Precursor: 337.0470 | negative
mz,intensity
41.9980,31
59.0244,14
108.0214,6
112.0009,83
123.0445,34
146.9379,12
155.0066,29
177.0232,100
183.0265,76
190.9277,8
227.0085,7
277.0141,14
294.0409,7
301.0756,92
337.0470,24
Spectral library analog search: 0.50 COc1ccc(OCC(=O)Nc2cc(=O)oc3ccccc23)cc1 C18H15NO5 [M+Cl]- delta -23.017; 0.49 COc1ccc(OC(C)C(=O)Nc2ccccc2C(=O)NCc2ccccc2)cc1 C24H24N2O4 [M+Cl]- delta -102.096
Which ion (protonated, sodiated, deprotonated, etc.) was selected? [M-H]-
Theoretical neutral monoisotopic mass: 338.0548
Which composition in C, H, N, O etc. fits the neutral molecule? C12H13F3N2O4S
What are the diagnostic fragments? 41.9980 = cyanate
Annotated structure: CCOC(=O)C1C(c2cccs2)NC(=O)NC1(O)C(F)(F)F
Which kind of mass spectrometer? Orbitrap ID-X
Which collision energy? NCE 20%
